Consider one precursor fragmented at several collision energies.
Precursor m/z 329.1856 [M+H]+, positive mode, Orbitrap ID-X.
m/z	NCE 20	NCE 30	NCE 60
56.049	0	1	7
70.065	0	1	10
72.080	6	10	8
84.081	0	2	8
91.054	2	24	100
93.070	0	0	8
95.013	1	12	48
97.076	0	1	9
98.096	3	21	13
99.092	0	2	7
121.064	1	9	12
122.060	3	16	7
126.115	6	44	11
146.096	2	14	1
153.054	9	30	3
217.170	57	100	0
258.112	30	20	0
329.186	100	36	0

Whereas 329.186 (C19H25N2O3+) is the most intense fragment under gentle conditions, 91.054 (C7H7+) prevails under harsh ones.
Chemical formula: C19H24N2O3
Can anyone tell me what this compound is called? 2-(4-benzyl-1-piperazinyl)-1-methylethyl 2-furoate
Canonical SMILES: CC(CN1CCN(Cc2ccccc2)CC1)OC(=O)c1ccco1
